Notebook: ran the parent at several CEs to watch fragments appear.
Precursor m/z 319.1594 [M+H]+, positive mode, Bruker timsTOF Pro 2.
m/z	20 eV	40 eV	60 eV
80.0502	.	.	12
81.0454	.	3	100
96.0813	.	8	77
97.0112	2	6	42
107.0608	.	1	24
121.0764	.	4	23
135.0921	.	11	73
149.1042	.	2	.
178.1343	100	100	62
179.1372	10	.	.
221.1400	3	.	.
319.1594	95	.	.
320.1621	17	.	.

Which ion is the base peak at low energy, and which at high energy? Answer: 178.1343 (C10H16N3+) and 81.0454 (C4H5N2+), respectively.
FRAGMENTS	178.1343 C10H16N3+; 135.0921 C8H11N2+; 121.0764 C7H9N2+; 107.0608 C6H7N2+; 97.0112 C5H5S+; 96.0813 C6H10N+; 81.0454 C4H5N2+; 80.0502 C5H6N+
FORMULA	C16H22N4OS
NAME	2-[3-(1H-pyrazol-5-yl)piperidin-1-yl]-N-[(thiophen-2-yl)methyl]propanamide
SMILES	CC(C(=O)NCc1cccs1)N1CCCC(c2ccn[nH]2)C1
